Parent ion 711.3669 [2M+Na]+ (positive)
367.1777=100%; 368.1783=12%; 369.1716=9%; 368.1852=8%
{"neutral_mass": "344.1882", "formula": "C15H28N4O3S", "fragments": "367.1777 C15H28N4NaO3S+", "instrument": "Bruker timsTOF Pro 2", "collision_energy": "60 eV", "ccs": "259.5"}
